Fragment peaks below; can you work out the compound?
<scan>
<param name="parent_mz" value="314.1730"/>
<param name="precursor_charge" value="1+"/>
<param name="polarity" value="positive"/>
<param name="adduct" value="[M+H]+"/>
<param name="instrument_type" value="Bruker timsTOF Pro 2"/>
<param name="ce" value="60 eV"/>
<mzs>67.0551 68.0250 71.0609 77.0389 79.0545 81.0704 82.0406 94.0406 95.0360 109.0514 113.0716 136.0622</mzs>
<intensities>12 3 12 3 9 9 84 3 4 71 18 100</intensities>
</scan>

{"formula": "C15H19N7O", "smiles": "CCc1nnc(CC2CCC(Nc3nccn4cnnc34)C2)o1"}
